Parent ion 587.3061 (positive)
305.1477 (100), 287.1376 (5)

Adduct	[2M+Na]+
Formula	C14H22N2O4
Instrument	Bruker timsTOF Pro 2
Collision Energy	60 eV
Ccs	226.7
